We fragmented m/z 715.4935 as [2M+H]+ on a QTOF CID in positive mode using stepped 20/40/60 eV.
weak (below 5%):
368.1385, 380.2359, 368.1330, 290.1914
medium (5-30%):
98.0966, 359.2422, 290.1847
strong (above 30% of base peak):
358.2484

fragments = 358.2484 C21H32N3O2+, 290.1847 C16H24N3O2+, 98.0966 C6H12N+
formula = C21H31N3O2
groups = amide; tertiary amine; aniline nitrogen; benzene ring; piperidine
smiles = Cc1ccc(NC2COC3(CCC3)C2)cc1NC(=O)CN1CCCCC1
name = N-[2-methyl-5-({5-oxaspiro[3.4]octan-7-yl}amino)phenyl]-2-(piperidin-1-yl)acetamide
